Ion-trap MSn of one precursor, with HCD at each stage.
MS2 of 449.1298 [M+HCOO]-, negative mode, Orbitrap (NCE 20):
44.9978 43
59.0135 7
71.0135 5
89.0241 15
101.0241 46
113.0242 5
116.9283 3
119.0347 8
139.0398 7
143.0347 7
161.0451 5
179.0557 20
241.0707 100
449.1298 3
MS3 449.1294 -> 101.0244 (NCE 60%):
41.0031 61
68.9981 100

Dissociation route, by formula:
C18H25O13- -(C14H20O10)-> C4H5O3-
FORMULA: C17H24O11
CLASS: Terpene glycosides
NAME: Theviridoside
SMILES: COC(=O)C1=COC(OC2OC(CO)C(O)C(O)C2O)C2C(CO)=CCC12O
